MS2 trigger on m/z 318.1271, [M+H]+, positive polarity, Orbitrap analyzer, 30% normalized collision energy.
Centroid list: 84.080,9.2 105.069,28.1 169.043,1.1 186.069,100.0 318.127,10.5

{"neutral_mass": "317.1198", "precursor_ion": "C16H20N3O2S+", "formula": "C16H19N3O2S", "groups": "amide; benzene ring; piperidine", "smiles": "Cc1cccc(CC(=O)N2CCC(Oc3nncs3)CC2)c1"}
